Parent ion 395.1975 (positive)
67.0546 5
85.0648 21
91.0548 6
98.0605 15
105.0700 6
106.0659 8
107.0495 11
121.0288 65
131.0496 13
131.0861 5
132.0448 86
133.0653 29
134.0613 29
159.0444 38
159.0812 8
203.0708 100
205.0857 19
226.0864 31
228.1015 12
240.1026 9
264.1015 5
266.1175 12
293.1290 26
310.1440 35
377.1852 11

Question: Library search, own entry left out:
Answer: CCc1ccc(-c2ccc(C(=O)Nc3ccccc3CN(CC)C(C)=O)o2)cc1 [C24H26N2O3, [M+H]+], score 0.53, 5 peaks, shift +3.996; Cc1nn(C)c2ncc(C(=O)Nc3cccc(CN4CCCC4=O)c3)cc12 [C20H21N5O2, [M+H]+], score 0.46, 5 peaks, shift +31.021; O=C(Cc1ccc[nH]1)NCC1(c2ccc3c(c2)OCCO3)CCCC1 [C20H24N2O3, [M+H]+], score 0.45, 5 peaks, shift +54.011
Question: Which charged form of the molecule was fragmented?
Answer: [M+H]+
Question: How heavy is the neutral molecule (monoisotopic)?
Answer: 394.1893
Question: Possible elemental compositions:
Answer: C23H26N2O4 (+2.5 ppm), C18H26F4N2O3 (+5.8 ppm), C24H27FN2S (+5.9 ppm), C17H31ClN2O6 (+8.0 ppm), C17H31FN2O5S (-9.0 ppm); 88 CHNOPSFCl formulas within 10 ppm
Question: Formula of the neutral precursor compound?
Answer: C23H26N2O4
Question: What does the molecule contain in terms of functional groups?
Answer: amide; lactam; benzene ring
Question: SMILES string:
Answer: C(Oc1ccc(C(=O)Nc2cccc(CN3CCCC3=O)c2)cc1)C1CCCO1
Question: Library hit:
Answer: 4-[(oxolan-2-yl)methoxy]-N-{3-[(2-oxopyrrolidin-1-yl)methyl]phenyl}benzamide
Question: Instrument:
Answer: Bruker timsTOF Pro 2
Question: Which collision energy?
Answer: 40 eV
Question: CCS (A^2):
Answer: 204.5
